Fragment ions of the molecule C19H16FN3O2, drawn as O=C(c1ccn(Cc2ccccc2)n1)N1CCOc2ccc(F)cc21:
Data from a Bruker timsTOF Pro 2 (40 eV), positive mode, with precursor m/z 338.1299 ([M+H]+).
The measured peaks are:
m/z,Abund,Annotation
91.0549,100,
130.0658,6,
157.0765,10,C10H9N2+
158.0606,9,
185.0715,44,C11H9N2O+
